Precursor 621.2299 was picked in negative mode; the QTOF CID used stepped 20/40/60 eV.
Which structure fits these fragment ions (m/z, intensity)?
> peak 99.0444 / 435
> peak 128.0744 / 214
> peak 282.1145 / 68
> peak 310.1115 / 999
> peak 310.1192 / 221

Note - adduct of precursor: [2M-H]-. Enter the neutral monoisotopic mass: 311.1191. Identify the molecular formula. C15H21NO4S. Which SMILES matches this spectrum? CCc1ccc(CS(=O)(=O)N2CC(C)(C)C2C(=O)O)cc1.
